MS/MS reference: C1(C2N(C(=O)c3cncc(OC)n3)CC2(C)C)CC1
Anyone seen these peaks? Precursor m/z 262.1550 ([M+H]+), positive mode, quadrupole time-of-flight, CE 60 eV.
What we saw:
109.040 : 100%, 82.029 : 14%, 81.045 : 3%, 79.029 : 19%
